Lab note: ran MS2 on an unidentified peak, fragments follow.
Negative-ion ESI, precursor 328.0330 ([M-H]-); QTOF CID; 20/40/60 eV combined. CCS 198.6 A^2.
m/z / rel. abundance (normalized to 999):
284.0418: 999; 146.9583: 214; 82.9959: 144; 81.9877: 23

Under [M-H]-, neutral M equals 328.0330 + 1.0073 = 329.0403 Da.
A 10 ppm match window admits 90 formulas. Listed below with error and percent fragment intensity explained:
C10H16FNO6S2 -0.1 ppm, 100%
C8H10F3N5O4S -0.9 ppm, 100%
C12H15Cl2F2NO3 +1.7 ppm, 100%
C13H15NO5S2 +3.4 ppm, 100%
Parsimony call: C13H15NO5S2 (+3.4 ppm, RDBE 7) beats C10H16FNO6S2, which covers the fragments equally but needs more heteroatom kinds.
Which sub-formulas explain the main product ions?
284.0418 C12H14NO3S2-, loss of carbon dioxide (CO2)
146.9583 C4H3O2S2-, loss of C9H11NO3
82.9959 C4H3S-, loss of C9H11NO5S
Hence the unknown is CC(C)N(Cc1ccco1)S(=O)(=O)c1csc(C(=O)O)c1, corresponding to C13H15NO5S2.
